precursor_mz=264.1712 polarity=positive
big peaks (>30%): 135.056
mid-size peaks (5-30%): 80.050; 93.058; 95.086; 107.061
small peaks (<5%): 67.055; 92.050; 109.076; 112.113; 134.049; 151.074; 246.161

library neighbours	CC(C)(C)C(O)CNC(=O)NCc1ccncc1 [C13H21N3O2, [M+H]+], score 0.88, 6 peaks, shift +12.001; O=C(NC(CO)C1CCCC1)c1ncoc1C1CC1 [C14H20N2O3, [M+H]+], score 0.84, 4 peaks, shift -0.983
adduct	[M+H]+
candidate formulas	C7H21N9S (-0.5 ppm), C14H21N3O2 (+2.1 ppm), C12H26NO3P (-4.2 ppm), C13H26ClNO2 (-4.9 ppm), C9H22ClN7 (+5.3 ppm); 7 CHNOPSFCl formulas within 10 ppm
formula	C14H21N3O2
rdbe	6
smiles	C(NC(=O)NCC1(O)CCCCC1)c1ccncc1
instrument	Bruker timsTOF Pro 2
collision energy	40 eV
ccs	172.0
